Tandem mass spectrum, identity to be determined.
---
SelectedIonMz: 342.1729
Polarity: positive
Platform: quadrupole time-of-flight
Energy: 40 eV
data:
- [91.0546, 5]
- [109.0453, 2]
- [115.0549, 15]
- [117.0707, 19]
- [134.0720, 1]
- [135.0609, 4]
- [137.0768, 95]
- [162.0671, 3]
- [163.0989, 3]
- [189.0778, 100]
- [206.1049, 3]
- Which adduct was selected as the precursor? [M+H]+
- Based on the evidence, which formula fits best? C18H20FN5O
- Please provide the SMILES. Cc1cc(F)ccc1C(C)NC(=O)c1c(C)nn(C)c1-n1cccn1
- Any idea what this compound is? N-[(1R)-1-(4-fluoro-2-methylphenyl)ethyl]-2',5'-dimethyl-2'H-[1,3'-bipyrazole]-4'-carboxamide
